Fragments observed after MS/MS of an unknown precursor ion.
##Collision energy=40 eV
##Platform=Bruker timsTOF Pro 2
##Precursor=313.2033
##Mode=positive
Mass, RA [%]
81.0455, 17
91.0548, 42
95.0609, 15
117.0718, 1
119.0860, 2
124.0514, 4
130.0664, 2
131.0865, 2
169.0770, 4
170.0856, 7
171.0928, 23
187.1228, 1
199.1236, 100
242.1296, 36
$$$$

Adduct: [M+H]+
Formula: C18H24N4O
Groups: urea; benzene ring; imidazole
Smiles: CN(C(=O)NCc1nccn1CCCc1ccccc1)C1CC1
